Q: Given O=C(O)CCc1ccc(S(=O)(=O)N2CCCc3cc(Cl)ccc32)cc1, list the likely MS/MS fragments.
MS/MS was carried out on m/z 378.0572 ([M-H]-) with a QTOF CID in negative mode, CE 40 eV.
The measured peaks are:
strong (>30%): 167.018
medium (5-30%): 103.056 104.063 119.050 139.994 148.053 166.043 213.023
CCS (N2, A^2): 179.8
